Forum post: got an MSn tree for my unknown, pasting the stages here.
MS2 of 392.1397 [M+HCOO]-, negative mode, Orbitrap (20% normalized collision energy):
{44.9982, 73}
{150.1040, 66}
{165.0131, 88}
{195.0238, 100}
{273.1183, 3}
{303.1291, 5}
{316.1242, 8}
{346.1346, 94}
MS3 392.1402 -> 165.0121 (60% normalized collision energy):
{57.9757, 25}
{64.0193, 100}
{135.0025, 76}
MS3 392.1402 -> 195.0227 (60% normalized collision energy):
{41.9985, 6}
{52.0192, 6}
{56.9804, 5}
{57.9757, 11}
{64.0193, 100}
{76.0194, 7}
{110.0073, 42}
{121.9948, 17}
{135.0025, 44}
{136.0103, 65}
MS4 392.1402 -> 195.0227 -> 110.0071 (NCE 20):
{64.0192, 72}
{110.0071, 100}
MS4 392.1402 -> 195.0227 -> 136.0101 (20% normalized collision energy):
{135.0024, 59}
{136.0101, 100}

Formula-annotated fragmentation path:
C17H22N5O4S- -(C10H17N3O3)-> C7H5N2OS-
C17H22N5O4S- -(C9H15N3O2)-> C8H7N2O2S- -(C3H3NO2)-> C5H4NS-
C17H22N5O4S- -(C9H15N3O2)-> C8H7N2O2S- -(C2H3O2)-> C6H4N2S-
Which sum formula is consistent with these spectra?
C16H21N5O2S
Translate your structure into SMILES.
C(=O)(NCc1nc2c(s1)COCC2)Nc1ccc(C)nc1N(C)C
